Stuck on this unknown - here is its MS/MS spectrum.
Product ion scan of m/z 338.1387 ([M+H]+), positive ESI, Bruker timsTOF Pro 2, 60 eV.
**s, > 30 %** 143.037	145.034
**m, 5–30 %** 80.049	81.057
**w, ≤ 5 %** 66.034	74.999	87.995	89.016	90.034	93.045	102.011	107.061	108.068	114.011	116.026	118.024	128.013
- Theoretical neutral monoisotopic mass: 337.1306
- Elemental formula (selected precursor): C15H21ClN5O2+
- Annotate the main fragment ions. 143.037 C6H8ClN2+; 81.057 C5H7N+; 80.049 C5H6N+
- Write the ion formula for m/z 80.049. C5H6N+
- Precursor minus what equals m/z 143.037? C9H13N3O2
- Molecular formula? C15H20ClN5O2
- RDB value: 8
- Please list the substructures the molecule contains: tertiary amine; pyrrolidine; pyrazole; aryl chloride
- SMILES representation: Cc1nnc(C23COCC2CN(Cc2nn(C)c(C)c2Cl)C3)o1
